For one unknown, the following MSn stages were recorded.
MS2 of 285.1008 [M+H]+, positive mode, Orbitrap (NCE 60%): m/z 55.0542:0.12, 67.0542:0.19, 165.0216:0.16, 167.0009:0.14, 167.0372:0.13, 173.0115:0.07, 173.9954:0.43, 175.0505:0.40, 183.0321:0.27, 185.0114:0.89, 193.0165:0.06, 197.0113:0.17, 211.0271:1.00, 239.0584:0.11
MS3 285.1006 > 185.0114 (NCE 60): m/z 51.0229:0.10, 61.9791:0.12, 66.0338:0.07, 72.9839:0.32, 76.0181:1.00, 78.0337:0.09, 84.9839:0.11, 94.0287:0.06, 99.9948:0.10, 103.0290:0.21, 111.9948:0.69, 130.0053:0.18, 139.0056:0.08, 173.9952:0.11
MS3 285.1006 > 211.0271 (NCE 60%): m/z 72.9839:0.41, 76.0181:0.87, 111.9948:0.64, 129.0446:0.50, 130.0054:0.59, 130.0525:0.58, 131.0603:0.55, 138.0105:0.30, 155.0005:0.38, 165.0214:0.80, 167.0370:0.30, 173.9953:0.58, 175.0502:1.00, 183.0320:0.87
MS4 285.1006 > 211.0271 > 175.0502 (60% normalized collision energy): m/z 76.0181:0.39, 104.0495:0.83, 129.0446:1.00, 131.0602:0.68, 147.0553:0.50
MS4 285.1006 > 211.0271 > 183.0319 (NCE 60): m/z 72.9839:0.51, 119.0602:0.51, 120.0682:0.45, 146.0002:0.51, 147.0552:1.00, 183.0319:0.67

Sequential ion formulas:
C13H18ClN2O3+ -(C6H12O)-> C7H6ClN2O2+
C13H18ClN2O3+ -(C4H10O)-> C9H8ClN2O2+ -(ClH)-> C9H7N2O2+
C13H18ClN2O3+ -(C4H10O)-> C9H8ClN2O2+ -(CO)-> C8H8ClN2O+
Molecular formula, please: C13H17ClN2O3. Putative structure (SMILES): CCOC1CCCN(c2ncc(C(=O)O)cc2Cl)C1.
